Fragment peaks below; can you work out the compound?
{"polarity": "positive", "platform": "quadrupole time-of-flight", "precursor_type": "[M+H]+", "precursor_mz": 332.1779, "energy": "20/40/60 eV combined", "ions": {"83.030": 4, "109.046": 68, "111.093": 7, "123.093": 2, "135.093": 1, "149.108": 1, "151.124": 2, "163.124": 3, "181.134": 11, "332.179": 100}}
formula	C18H22FN3O2
smiles	Cc1nn(C)c(C)c1C1OCCC1C(=O)NCc1ccc(F)cc1
